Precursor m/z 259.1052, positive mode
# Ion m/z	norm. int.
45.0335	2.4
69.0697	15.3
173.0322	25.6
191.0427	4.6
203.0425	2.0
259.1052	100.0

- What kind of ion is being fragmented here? [M+H]+
- Mass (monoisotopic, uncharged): 258.0980
- So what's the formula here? C12H13F3N2O
- Annotate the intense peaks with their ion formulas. 191.0427 C7H6F3N2O+, 173.0322 C7H4F3N2+, 69.0697 C5H9+
- What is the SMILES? CC(C)C1COC(c2cc(C(F)(F)F)ccn2)=N1
- What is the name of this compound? (S)-4-Isopropyl-2-(4-(trifluoromethyl)pyridin-2-yl)-4,5-dihydrooxazole
- Which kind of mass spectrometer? Orbitrap ID-X
- Collision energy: NCE 20%
